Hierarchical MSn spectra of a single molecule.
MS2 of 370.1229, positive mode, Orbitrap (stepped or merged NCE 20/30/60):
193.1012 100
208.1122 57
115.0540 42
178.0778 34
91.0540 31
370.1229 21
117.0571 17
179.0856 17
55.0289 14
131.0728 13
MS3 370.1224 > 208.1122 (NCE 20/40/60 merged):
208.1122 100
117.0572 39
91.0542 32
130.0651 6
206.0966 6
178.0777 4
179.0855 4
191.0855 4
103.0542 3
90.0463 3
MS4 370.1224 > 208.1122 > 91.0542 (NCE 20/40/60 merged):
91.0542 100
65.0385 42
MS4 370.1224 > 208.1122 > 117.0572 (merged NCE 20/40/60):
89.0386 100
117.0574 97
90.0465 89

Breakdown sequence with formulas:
C19H20N3O3S+ -(C4H6N2O3S)-> C15H14N+ -(C8H7N)-> C7H7+
C19H20N3O3S+ -(C4H6N2O3S)-> C15H14N+ -(C7H7)-> C8H7N+
{"adduct": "[M+H]+", "formula": "C19H19N3O3S", "smiles": "Cc1onc(N)c1S(=O)(=O)N1Cc2ccccc2C(c2ccccc2)C1", "name": "5-methyl-4-[(4-phenyl-1,2,3,4-tetrahydroisoquinolin-2-yl)sulfonyl]-1,2-oxazol-3-amine"}
